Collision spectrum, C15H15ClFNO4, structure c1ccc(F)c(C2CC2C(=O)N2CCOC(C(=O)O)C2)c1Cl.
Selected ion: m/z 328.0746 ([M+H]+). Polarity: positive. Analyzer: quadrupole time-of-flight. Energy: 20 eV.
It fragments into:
m/z 86.0610:4 132.0660:12 134.0533:2 162.0480:5 169.0222:3 197.0169:100 282.0692:9 328.0763:18.
Collision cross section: 167.9
